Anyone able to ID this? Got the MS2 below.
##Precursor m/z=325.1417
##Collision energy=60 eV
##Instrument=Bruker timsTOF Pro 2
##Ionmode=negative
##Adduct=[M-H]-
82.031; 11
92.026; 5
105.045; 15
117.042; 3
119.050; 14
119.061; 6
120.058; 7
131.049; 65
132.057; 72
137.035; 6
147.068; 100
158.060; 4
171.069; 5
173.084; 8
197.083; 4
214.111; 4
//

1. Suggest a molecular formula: C16H18N6O2
2. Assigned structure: Cc1cn2nc(NC3CCN(C(=O)c4ncoc4C)C3)ccc2n1
3. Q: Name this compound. 1-(5-methyl-1,3-oxazole-4-carbonyl)-N-{2-methylimidazo[1,2-b]pyridazin-6-yl}pyrrolidin-3-amine
